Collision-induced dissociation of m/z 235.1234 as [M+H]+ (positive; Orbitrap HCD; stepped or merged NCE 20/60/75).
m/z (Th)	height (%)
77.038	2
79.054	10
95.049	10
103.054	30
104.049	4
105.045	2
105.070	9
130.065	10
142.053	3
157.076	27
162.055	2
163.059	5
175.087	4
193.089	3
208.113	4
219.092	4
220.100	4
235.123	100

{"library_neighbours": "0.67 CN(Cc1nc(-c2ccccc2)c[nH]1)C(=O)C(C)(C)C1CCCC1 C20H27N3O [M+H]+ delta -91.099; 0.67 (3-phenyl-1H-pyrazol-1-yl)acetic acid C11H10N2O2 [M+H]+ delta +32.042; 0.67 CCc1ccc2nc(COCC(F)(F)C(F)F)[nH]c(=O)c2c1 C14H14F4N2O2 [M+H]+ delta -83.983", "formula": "C16H14N2", "class": "Organoheterocyclic compounds > Diazanaphthalenes > Benzodiazines", "smiles": "Cc1cc2ncc(-c3ccccc3)nc2cc1C", "name": "6,7-Dimethyl-2-phenylquinoxaline"}
